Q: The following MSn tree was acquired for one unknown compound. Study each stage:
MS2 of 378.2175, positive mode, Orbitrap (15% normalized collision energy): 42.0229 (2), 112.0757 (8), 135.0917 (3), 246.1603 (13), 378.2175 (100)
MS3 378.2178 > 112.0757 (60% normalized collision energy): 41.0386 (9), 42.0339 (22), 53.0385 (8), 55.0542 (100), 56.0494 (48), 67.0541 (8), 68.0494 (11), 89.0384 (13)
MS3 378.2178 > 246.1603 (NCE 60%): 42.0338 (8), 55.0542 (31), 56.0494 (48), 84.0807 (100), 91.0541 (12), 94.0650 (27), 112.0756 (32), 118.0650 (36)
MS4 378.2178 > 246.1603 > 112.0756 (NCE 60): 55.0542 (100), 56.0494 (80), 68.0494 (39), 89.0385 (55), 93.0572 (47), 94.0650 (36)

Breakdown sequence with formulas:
C23H28N3O2+ -(C17H18N2O)-> C6H10NO+
C23H28N3O2+ -(C9H8O)-> C14H20N3O+ -(C8H10N2)-> C6H10NO+
- Which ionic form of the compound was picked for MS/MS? [M+H]+
- Which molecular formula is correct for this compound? C23H27N3O2
- Structure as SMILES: O=C(NC1CC1c1cccnc1)C1CCN(C(=O)CCc2ccccc2)CC1
